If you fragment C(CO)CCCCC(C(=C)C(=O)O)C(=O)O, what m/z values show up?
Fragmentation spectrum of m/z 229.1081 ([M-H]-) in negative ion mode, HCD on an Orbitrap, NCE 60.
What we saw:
**BIG PEAKS (30-100%)** 41.003 [C2HO-] 43.019 [C2H3O-] 55.019 [C3H3O-] 57.034 [C3H5O-] 139.113 [C9H15O-]
**MID-SIZE PEAKS (5-30%)** 69.034 [C4H5O-] 83.050 [C5H7O-] 137.097 [C9H13O-]
